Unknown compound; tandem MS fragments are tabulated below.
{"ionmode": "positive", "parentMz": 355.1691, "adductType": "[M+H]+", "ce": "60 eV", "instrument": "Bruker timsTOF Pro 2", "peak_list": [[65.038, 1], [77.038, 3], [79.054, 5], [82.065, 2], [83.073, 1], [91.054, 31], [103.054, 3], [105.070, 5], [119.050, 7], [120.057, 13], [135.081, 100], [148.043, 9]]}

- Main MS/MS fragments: 148.043 C5H10NO2S+; 135.081 C9H11O+; 120.057 C8H8O+; 119.050 C8H7O+; 105.070 C8H9+; 91.054 C7H7+; 79.054 C6H7+; 77.038 C6H5+
- m/z 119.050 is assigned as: C8H7O+
- The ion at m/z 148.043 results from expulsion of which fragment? C12H17NO2
- Determine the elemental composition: C17H26N2O4S
- Functional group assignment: amide; methoxy; tertiary amine; benzene ring
- Structure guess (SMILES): c1cc(CN(C)C(=O)CC2CS(=O)(=O)CCN2C)cc(C)c1OC
